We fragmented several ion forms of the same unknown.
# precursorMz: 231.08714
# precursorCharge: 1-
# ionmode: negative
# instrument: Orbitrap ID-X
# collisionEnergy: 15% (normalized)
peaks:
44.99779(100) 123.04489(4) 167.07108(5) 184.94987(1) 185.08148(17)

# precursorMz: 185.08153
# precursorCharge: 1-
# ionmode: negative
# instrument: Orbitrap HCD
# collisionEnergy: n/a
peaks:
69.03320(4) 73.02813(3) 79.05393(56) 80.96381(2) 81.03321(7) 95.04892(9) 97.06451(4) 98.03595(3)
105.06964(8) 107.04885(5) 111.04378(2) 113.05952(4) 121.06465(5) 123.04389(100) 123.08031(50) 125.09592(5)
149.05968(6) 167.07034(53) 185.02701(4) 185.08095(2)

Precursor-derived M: 186.0889 from 231.08714 as [M+HCOO]-; 186.0888 from 185.08153 as [M-H]-.
- What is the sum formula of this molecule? C9H14O4
- What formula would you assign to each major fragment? from the [M+HCOO]- precursor, 185.08148 C9H13O4-; 167.07108 C9H11O3-; 123.04489 C7H7O2-; 44.99779 CHO2-
- Can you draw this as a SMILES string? CC(O)CC1=CC(C(C)O)OC1=O
- Typical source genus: Aspergillus
